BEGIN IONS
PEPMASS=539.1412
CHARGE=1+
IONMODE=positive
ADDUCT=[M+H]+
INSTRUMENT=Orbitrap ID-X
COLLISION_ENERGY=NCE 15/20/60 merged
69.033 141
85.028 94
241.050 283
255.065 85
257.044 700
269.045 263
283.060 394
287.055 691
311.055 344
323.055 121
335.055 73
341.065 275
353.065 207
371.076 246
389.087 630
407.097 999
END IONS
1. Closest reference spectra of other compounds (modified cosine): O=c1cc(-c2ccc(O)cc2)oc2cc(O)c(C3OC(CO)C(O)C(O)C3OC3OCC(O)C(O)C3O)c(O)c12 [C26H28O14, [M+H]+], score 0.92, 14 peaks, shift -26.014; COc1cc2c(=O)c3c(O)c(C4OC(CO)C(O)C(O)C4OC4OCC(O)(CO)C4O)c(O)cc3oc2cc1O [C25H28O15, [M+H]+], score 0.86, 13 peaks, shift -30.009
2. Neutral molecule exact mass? 538.1323
3. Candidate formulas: C19H27ClF4N2O9 (-0.4 ppm), C15H26ClF3N8O6S (+0.5 ppm), C28H24ClF5O3 (+0.9 ppm), C24H26O14 (+3.1 ppm), C28H28Cl2N4OS (-4.0 ppm); 320 CHNOPSFCl formulas within 5 ppm
4. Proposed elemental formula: C24H26O14
5. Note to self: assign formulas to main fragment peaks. 407.097 C19H19O10+; 389.087 C19H17O9+; 341.065 C18H13O7+; 311.055 C17H11O6+; 287.055 C15H11O6+; 283.060 C16H11O5+; 257.044 C14H9O5+; 241.050 C14H9O4+
6. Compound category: Benzopyrans
7. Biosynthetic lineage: Shikimates and Phenylpropanoids; Xanthones
8. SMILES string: c12c(O)c(C3OC(CO)C(O)C(O)C3OC3OCC(O)(CO)C3O)c(O)cc1oc1ccc(O)cc1c2=O
9. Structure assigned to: Sibiricaxanthone B
